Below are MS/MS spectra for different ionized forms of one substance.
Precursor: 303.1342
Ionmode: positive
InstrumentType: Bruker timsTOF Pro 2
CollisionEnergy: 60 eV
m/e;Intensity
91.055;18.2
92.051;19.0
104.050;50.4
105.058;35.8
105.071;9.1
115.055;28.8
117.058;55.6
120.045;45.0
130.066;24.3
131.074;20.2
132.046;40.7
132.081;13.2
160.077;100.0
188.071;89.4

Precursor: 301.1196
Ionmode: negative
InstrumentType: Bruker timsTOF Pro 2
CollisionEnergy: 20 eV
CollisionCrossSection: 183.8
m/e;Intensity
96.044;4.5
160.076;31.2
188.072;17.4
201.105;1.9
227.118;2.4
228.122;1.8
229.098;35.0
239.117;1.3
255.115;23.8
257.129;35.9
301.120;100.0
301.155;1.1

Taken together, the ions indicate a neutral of 302.1269 from 303.1342 as [M+H]+, 302.1269 from 301.1196 as [M-H]-.
{"formula": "C16H18N2O4", "fragments": "from the [M-H]- precursor, 257.129 C15H17N2O2-; 255.115 C15H15N2O2-; 229.098 C13H13N2O2-; 188.072 C11H10NO2-; 160.076 C10H10NO-", "name": "(2R)-1-[4-(2-oxopyrrolidin-1-yl)benzoyl]pyrrolidine-2-carboxylic acid", "smiles": "O=C(O)C1CCCN1C(=O)c1ccc(N2CCCC2=O)cc1"}
